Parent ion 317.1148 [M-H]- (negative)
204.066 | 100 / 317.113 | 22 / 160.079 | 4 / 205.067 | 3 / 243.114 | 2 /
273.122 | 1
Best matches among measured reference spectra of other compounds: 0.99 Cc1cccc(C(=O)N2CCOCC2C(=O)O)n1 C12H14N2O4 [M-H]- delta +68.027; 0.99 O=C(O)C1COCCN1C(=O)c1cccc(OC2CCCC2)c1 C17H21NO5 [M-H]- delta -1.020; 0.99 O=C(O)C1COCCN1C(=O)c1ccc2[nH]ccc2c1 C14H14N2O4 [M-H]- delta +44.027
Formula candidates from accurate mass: C15H24FO2PS (+0.7 ppm), C10H24Cl2N4O3 (-1.5 ppm), C16H18N2O5 (+1.6 ppm), C10H20F2N2O7 (-5.6 ppm), C11H22Cl2F2N4 (+9.8 ppm); 57 CHNOPSFCl formulas within 10 ppm
Elemental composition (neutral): C16H18N2O5
Fragmentation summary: 204.066 C11H10NO3-; 160.079 C10H10NO-
Assigned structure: CC(=O)N1CCc2cc(C(=O)N3CCOCC3C(=O)O)ccc21
MS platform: Bruker timsTOF Pro 2
Energy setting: 20 eV
Collision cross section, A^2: 186.6
